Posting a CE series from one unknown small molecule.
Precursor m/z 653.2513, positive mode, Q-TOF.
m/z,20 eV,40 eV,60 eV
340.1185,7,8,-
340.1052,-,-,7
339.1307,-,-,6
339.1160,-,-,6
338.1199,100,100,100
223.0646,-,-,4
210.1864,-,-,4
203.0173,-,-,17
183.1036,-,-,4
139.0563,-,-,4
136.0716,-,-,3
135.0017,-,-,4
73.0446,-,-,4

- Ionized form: [2M+Na]+
- Annotate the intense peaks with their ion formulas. 203.0173 C8H8FO3S+
- Molecular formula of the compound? C15H22FNO3S
- Structure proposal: CCOc1cc(S(=O)(=O)N(C)C2CCCCC2)ccc1F
